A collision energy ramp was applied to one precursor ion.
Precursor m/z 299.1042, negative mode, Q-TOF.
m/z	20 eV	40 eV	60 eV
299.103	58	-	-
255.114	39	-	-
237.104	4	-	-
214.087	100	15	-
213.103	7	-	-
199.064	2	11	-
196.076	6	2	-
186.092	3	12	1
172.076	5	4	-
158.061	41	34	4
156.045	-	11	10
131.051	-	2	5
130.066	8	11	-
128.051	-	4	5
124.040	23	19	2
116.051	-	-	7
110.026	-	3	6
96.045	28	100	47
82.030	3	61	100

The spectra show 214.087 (C13H12NO2-) as the strongest signal at low energy, with 82.030 (C4H4NO-) taking its place at high energy.
Adduct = [M-H]-
Fragments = 255.114 C15H15N2O2-; 214.087 C13H12NO2-; 199.064 C12H9NO2-; 158.061 C10H8NO-; 156.045 C10H6NO-; 130.066 C9H8N-; 124.040 C6H6NO2-; 96.045 C5H6NO-
Formula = C16H16N2O4
Smiles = Cc1nc(C)c(C(=O)N2Cc3ccccc3CC2C(=O)O)o1
Name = 2-(2,4-dimethyl-1,3-oxazole-5-carbonyl)-1,2,3,4-tetrahydroisoquinoline-3-carboxylic acid
